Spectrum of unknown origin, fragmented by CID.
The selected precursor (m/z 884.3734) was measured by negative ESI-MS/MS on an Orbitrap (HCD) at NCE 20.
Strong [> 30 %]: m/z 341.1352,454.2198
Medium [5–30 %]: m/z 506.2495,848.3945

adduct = [M+Cl]-
neutral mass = 849.4034
precursor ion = C42H51ClN13O7-
fragments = 848.3945 C42H50N13O7-
neutral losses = ClH (hydrogen chloride) to 848.3945
formula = C42H51N13O7
rdbe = 24
groups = amide, methoxy, tertiary amine, benzene ring, morpholine, imidazole, pyrazole
smiles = CCn1nc(C)cc1C(=O)Nc1nc2cc(C(N)=O)cc(OC)c2n1CC=CCn1c(NC(=O)c2cc(C)nn2CC)nc2cc(C(N)=O)cc(OCCCN3CCOCC3)c21
name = diABZI STING agonist-1
